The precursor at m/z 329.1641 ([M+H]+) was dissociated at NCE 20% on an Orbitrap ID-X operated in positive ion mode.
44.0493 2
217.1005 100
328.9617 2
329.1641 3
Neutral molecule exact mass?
328.1569
Give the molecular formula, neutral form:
C14H24N4O3S
Product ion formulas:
217.1005 C9H17N2O2S+
Structure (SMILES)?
CC(C)c1noc(CN2CCC(NS(=O)(=O)C3CC3)CC2)n1
Chemical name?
N-(1-{[3-(propan-2-yl)-1,2,4-oxadiazol-5-yl]methyl}piperidin-4-yl)cyclopropanesulfonamide
